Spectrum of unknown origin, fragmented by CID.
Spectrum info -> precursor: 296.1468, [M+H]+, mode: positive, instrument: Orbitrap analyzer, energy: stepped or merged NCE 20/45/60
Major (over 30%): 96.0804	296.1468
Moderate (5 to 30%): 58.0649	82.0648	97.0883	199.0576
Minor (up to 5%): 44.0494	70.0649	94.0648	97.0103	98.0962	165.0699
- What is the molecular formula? C19H21NS
- Identify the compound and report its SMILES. CN1CCC(=C2c3ccccc3CCc3sccc32)CC1
- Common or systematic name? Pizotifen
